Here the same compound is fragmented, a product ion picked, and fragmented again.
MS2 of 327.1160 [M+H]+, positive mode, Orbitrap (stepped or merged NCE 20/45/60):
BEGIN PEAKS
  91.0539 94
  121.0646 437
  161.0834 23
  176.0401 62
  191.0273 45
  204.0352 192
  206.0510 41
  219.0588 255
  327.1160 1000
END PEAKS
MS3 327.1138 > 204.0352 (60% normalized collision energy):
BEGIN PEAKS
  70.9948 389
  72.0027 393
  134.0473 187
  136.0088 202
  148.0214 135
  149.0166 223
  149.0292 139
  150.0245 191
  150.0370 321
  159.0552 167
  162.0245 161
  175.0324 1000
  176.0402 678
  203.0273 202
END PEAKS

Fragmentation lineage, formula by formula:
C18H19N2O2S+ -(C8H11O)-> C10H8N2OS+
{"formula": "C18H18N2O2S", "smiles": "COc1ccc(Nc2nc(Cc3cccc(OC)c3)cs2)cc1"}
